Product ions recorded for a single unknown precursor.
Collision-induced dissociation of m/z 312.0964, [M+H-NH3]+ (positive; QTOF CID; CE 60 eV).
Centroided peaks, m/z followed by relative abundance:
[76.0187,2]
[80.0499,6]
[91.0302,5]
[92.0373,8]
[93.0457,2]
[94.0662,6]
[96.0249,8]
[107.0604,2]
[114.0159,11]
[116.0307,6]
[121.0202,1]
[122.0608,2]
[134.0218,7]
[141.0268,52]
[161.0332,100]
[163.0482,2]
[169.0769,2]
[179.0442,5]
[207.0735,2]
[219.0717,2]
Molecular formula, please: C14H15F3N4O2. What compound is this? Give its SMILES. Cc1cc(C(F)(F)F)nc(C(=O)N2CCCC3CC32C(N)=O)n1.
